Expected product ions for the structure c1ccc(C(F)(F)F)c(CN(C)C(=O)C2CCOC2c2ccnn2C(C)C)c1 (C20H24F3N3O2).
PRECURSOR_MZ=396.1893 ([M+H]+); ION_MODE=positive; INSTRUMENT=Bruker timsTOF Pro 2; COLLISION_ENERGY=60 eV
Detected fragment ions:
+++ (over 30%):
159.042
++ (5 to 30%):
92.050, 109.045, 119.061
+ (up to 5%):
95.024, 147.056, 150.072
CCS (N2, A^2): 185.1
